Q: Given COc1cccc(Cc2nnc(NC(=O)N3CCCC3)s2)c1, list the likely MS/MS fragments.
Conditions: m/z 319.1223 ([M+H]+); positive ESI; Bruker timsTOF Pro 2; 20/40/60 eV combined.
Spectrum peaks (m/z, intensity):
248.0493 / 100, 319.1231 / 87, 121.0653 / 30, 98.0604 / 23, 139.9917 / 16, 85.9697 / 7, 72.0811 / 6, 91.0542 / 6, 83.9905 / 3, 77.0388 / 2
CCS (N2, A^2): 179.6
